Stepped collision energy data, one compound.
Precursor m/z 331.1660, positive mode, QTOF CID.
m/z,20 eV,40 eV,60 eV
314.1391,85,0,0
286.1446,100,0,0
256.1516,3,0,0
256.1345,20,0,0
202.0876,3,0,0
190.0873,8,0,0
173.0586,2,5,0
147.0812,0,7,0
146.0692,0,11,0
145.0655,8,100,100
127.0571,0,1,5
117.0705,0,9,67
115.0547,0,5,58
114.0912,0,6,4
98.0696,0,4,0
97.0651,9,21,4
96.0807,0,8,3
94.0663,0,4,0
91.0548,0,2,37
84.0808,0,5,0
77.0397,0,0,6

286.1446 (C17H20NO3+) rules the low-energy spectrum, and 145.0655 (C10H9O+) rules the high-energy one.
How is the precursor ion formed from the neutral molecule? [M+H]+. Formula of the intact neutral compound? C18H22N2O4. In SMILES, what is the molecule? CC(C(=O)NCC1(C(N)=O)CCOCC1)c1cc2ccccc2o1.
